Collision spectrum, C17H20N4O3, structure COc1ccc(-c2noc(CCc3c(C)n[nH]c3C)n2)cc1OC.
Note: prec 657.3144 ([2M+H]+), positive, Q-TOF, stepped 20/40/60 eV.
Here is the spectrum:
109.0772 76
151.0881 18
179.0825 7
329.1613 100
CCS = 236.7
